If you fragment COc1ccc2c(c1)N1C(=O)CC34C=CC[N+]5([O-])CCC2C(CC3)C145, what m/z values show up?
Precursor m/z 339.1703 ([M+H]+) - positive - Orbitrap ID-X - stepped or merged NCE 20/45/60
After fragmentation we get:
339.1705 / 100; 322.1678 / 34; 321.1601 / 12; 212.1071 / 3; 293.1288 / 3; 294.1733 / 3; 239.0942 / 2; 211.0993 / 2; 225.1148 / 2
